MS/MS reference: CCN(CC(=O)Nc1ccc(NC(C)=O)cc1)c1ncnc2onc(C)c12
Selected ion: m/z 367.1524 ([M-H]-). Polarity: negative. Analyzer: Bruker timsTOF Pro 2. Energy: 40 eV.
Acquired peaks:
m/z = 106.0530 intensity = 166; m/z = 119.0485 intensity = 601; m/z = 122.0362 intensity = 144 ann = C5H4N3O-; m/z = 133.0274 intensity = 209; m/z = 133.0407 intensity = 434 ann = C7H5N2O-; m/z = 146.0358 intensity = 409 ann = C7H4N3O-; m/z = 147.0308 intensity = 257 ann = C6H3N4O-; m/z = 147.0441 intensity = 201; m/z = 149.0474 intensity = 197 ann = C6H5N4O-; m/z = 149.0714 intensity = 999 ann = C8H9N2O-; m/z = 150.0673 intensity = 328; m/z = 161.0471 intensity = 450 ann = C7H5N4O-; m/z = 162.0539 intensity = 265; m/z = 175.0515 intensity = 817 ann = C9H7N2O2-; m/z = 177.0773 intensity = 331 ann = C8H9N4O-; m/z = 188.0347 intensity = 138
Ion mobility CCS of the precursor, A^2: 204.7
